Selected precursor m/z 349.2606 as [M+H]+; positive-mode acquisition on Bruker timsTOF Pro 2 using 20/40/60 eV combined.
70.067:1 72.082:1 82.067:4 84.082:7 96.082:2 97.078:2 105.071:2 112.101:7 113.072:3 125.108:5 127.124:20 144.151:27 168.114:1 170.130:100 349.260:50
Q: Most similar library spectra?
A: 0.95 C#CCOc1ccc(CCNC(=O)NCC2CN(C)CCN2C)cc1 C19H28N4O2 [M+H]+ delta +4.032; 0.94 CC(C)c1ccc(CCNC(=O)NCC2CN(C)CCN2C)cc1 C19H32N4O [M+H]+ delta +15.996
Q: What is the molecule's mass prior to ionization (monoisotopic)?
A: 348.2525
Q: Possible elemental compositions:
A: C19H32N4O2 (+2.3 ppm), C14H33ClN8 (+4.7 ppm), C12H29FN10O (+6.7 ppm), C16H36N4O2S (-7.4 ppm); 13 CHNOPSFCl formulas within 10 ppm
Q: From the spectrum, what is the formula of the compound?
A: C19H32N4O2
Q: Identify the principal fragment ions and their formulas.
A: 170.130 C8H16N3O+; 144.151 C7H18N3+; 127.124 C7H15N2+; 112.101 C6H12N2+; 84.082 C5H10N+
Q: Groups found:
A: tertiary amine, urea, benzene ring, piperazine
Q: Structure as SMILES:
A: CC(C)OCc1cccc(CNC(=O)NCC2CN(C)CCN2C)c1
